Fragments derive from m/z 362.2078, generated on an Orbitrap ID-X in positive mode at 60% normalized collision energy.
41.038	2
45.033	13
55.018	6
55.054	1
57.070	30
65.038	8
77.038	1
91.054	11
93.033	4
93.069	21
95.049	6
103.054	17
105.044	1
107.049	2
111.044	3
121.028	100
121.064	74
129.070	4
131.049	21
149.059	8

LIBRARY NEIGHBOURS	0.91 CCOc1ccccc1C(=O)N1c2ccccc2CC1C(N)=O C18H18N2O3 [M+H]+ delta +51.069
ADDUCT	[M+H]+
FORMULA	C19H27N3O4
FRAGMENTS	131.049 C9H7O+; 121.064 C8H9O+; 121.028 C7H5O2+; 103.054 C8H7+; 93.069 C7H9+; 91.054 C7H7+; 57.070 C4H9+; 45.033 C2H5O+
DIAGNOSTIC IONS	57.070 = butyl cation
SMILES	CCOc1ccccc1C(=O)N(C)Cc1nc(C(C)OCC(C)C)no1
